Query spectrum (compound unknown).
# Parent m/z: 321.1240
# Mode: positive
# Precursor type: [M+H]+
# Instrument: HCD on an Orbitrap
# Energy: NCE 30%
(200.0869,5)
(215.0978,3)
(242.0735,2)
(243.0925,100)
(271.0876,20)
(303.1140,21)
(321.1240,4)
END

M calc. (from [M+H]+): 321.1240 - 1.0073 = 320.1167 Da
With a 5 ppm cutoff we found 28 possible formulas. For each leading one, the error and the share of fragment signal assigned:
C8H21FN4O6S +0.4 ppm, 81%
C16H17FN2O4 -1.6 ppm, 87%
C8H19ClF2N6O3 -2.5 ppm, 82%
Assigned: C16H17FN2O4; ppm error -1.6; rings + double bonds 9.
The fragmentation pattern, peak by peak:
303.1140 C16H16FN2O3+, loss of water (H2O)
271.0876 C15H12FN2O2+, loss of CH6O2
243.0925 C14H12FN2O+, loss of C2H6O3
215.0978 C13H12FN2+, loss of C3H6O4
Fragment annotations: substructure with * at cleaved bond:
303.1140 *C1(C)Cc2[nH][nH]c(=O)c2C(c2cccc(F)c2)C1C(=O)OC
271.0876 *C(=O)C1C(c2cccc(F)c2)c2c([nH][nH]c2=O)CC1(*)C
243.0925 *C1C(c2cccc(F)c2)c2c([nH][nH]c2=O)CC1(*)C
It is methyl 4-(3-fluorophenyl)-3,6-dihydroxy-6-methyl-4,5,6,7-tetrahydro-1H-indazole-5-carboxylate, C16H17FN2O4; SMILES string COC(=O)C1C(c2cccc(F)c2)c2c([nH][nH]c2=O)CC1(C)O.
